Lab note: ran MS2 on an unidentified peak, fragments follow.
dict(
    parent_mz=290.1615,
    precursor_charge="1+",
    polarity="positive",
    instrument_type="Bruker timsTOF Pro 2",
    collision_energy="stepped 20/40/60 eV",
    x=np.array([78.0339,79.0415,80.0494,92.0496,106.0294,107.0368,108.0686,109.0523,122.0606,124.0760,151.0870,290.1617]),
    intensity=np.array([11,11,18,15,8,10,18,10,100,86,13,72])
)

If [M+H]+ is correct, the neutral compound is 290.1615 - 1.0073 = 289.1542 Da.
Candidates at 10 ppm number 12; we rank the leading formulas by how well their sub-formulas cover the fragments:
C14H19N5O2 +1.2 ppm, 100%
C12H24N3O3P -4.5 ppm, 100%
C11H20FN5O3 -2.7 ppm, 97%
C9H20ClN9 +4.2 ppm, 64%
C13H24ClN3O2 -5.1 ppm, 48%
Coverage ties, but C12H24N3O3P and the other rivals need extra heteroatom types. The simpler C14H19N5O2 is right (+1.2 ppm; RDBE 8).
My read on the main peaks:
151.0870 C8H11N2O+, loss of C6H9N3O
124.0760 C7H10NO+, loss of C7H10N4O
122.0606 C7H8NO+, loss of C7H12N4O
108.0686 C6H8N2+, loss of C8H12N3O2
92.0496 C6H6N+, loss of C8H14N4O2
80.0494 C5H6N+, loss of C9H14N4O2
79.0415 C5H5N+, loss of C9H15N4O2
Proposed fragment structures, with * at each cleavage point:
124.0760 *Cc1cncc(OC)c1
122.0606 *Cc1cncc(OC)c1
92.0496 *Cc1cncc(*)c1
80.0494 *c1cncc(*)c1
Match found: C14H19N5O2 / c1ncc(OC)cc1CN1CC(OC)C(c2c[nH]nn2)C1
